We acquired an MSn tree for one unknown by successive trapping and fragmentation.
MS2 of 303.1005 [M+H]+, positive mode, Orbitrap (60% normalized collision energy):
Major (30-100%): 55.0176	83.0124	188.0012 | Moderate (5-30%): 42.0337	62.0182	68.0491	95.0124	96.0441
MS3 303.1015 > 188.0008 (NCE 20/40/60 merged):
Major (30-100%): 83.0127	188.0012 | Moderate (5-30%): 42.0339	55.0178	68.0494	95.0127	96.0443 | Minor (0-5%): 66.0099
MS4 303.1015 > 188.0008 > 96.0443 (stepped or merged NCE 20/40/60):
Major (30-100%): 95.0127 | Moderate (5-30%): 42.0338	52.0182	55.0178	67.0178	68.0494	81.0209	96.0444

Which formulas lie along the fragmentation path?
C12H19N2O5S+ -(C6H13NO)-> C6H6NO4S+ -(CO3S)-> C5H6NO+
- Elemental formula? C12H18N2O5S
- Candidate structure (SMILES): CCC1COCCN1C(=O)c1coc(S(=O)(=O)NC)c1
